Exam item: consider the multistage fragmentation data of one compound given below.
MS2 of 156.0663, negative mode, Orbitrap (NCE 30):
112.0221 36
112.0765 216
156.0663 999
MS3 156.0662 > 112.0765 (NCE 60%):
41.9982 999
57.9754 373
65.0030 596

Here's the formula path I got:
C7H10NO3- -(CO2)-> C6H10NO-
adduct: [M-H]-
formula: C7H11NO3
smiles: O=C1CCCCC(C(=O)O)N1
name: 7-oxoazepane-2-carboxylic acid
